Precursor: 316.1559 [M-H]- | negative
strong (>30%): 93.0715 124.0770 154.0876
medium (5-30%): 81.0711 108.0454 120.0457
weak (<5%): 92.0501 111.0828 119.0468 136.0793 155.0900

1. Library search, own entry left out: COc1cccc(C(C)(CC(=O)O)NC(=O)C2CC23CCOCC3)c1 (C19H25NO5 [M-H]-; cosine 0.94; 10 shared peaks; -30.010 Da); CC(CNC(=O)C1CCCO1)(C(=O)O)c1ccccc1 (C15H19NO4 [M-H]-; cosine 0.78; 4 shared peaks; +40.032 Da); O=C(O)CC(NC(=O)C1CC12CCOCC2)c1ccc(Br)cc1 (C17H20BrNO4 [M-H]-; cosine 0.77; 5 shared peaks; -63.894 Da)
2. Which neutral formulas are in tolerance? C18H23NO4 (+1.5 ppm), C8H24FN7O3S (-4.3 ppm), C16H20FN5O (-6.3 ppm); 27 CHNOPSFCl formulas within 10 ppm
3. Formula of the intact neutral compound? C18H23NO4
4. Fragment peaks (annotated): 154.0876 C8H12NO2-, 124.0770 C7H10NO-, 93.0715 C7H9-
5. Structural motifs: carboxylic acid; amide; benzene ring
6. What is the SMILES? Cc1ccccc1C(CC(=O)O)NC(=O)C1CC12CCOCC2
7. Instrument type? Bruker timsTOF Pro 2
8. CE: 40 eV
9. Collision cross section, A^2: 181.1
